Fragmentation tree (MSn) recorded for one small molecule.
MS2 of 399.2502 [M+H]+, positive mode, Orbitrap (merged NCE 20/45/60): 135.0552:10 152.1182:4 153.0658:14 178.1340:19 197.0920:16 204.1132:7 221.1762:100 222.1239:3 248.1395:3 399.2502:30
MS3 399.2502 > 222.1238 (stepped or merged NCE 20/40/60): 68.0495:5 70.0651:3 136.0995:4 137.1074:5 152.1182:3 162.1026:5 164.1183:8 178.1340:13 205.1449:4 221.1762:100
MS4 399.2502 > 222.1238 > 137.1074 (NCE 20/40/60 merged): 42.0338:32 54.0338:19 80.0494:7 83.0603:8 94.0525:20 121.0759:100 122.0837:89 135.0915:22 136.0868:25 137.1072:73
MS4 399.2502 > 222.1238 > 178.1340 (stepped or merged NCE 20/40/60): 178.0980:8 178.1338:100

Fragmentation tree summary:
C21H31N6O2+ -(C10H15N3)-> C11H16N3O2+ -(C3H3NO2)-> C8H13N2+
C21H31N6O2+ -(C10H15N3)-> C11H16N3O2+ -(CO2)-> C10H16N3+
formula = C21H30N6O2
smiles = c12[nH]nc(C(=O)N3CCN(c4cc(C)nc(C(C)C)n4)CC3)c1CC(C)OC2C
